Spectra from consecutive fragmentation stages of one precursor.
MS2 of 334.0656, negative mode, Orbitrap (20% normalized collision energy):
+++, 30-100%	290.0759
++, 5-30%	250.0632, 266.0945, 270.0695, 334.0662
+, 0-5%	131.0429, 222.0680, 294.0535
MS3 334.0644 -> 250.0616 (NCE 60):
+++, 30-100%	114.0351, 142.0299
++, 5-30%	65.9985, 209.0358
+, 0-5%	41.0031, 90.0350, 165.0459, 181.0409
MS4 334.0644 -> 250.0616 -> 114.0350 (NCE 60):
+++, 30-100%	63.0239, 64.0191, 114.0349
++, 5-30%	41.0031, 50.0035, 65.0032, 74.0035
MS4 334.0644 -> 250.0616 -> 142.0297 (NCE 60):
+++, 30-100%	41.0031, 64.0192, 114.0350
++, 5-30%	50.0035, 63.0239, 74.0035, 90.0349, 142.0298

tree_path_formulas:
C15H10F2N3O4- -(CH2F2O2)-> C14H8N3O2- -(C6H4N2O2)-> C8H4N-
C15H10F2N3O4- -(CH2F2O2)-> C14H8N3O2- -(C5H4N2O)-> C9H4NO-
Question: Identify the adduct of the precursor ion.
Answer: [M-H]-
Question: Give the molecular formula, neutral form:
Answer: C15H11F2N3O4
Question: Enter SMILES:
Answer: Cn1ncc(C(=O)Nc2ccc3oc(C(=O)O)cc3c2)c1C(F)F
